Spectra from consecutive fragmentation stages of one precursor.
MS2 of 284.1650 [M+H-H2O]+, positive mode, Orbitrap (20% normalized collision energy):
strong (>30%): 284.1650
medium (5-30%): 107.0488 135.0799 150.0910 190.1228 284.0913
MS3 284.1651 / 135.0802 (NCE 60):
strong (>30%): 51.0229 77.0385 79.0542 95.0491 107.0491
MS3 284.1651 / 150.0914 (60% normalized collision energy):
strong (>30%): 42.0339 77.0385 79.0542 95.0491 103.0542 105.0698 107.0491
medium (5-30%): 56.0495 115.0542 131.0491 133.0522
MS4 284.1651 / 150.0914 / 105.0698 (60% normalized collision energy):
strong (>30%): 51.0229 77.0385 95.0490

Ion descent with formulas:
C18H22NO2+, minus C9H11NO gives C9H11O+
C18H22NO2+, minus C9H10O gives C9H12NO+, minus CH3NO gives C8H9+
- Candidate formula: C18H23NO3
- Top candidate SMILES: CC(COc1ccccc1)NC(C)C(O)c1ccc(O)cc1
- Record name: isoxsuprine
